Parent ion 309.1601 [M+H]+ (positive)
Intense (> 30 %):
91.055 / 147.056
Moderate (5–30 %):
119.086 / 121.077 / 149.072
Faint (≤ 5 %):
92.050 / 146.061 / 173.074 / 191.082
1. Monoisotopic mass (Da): 308.1525
2. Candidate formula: C19H20N2O2
3. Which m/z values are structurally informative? 91.055 = benzyl/tropylium
4. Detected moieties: amide; lactam; benzene ring
5. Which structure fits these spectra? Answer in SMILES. c1(NC(=O)CC(CC)c2ccccc2)ccc2c(c1)CC(=O)N2
6. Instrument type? Bruker timsTOF Pro 2
7. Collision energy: 40 eV
8. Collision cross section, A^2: 179.1
